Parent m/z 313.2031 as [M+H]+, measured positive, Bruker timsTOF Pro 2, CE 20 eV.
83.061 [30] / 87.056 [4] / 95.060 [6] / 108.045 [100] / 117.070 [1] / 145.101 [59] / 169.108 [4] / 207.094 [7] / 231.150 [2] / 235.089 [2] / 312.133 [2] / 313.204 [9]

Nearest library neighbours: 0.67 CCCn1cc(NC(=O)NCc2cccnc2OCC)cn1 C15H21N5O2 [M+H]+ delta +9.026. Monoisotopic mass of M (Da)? 312.1950. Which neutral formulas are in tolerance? C18H24N4O (+2.6 ppm), C16H29N2O2P (-2.7 ppm), C12H26F2N4O3 (-4.7 ppm), C15H30F2O2S (+7.6 ppm), C12H29ClN4O3 (+9.6 ppm); 19 CHNOPSFCl formulas within 10 ppm. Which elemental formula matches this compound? C18H24N4O. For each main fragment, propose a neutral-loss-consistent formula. 145.101 C11H13+, 108.045 C6H6NO+, 83.061 C4H7N2+. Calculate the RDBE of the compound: 9. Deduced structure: CN(Cc1cnn(C)c1)C(=O)NC1CCCCc2ccccc21.
